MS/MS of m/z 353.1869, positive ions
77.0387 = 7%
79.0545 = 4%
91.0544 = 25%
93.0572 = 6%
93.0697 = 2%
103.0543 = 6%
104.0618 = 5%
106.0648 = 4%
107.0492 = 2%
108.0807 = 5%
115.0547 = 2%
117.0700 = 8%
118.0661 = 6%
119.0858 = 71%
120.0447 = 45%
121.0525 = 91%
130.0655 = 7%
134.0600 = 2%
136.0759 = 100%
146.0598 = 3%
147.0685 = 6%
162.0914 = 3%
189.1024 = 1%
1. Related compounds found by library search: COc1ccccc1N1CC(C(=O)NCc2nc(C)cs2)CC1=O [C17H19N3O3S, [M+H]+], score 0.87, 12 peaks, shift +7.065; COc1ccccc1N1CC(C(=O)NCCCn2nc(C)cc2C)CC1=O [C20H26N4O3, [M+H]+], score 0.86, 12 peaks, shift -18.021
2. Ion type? [M+H]+
3. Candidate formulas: C21H24N2O3 (+2.6 ppm), C15H25N6O2P (+5.6 ppm), C18H25F5O (-8.3 ppm), C26H24O (-8.8 ppm); 47 CHNOPSFCl formulas within 10 ppm
4. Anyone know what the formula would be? C21H24N2O3
5. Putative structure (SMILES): COc1ccccc1N1CCC(NC(=O)Cc2cc(C)ccc2C)C1=O
6. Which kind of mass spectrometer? Bruker timsTOF Pro 2
7. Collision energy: 60 eV
8. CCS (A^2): 187.4
